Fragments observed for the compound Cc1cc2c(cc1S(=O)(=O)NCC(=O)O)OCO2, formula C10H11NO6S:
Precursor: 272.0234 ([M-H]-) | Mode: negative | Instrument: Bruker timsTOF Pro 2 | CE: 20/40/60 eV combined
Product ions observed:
105.0349 ... 30,
135.0458 ... 32,
199.0076 ... 100,
214.0187 ... 15,
272.0243 ... 40
